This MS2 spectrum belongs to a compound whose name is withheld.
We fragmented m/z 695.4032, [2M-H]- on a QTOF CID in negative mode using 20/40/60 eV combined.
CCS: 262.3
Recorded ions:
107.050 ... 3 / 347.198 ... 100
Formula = C19H28N2O4
Smiles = O=C(CN(Cc1cccc(O)c1)C1CCC(O)CC1)N1CCOCC1
